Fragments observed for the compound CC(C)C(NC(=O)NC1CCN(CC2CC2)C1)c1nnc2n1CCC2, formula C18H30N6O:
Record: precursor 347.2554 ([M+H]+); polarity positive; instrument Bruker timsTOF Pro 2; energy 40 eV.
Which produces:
70.065 ... 2
110.071 ... 80
113.071 ... 10
124.112 ... 7
125.071 ... 8
141.139 ... 16
164.119 ... 100
167.119 ... 29
181.145 ... 14
207.124 ... 100
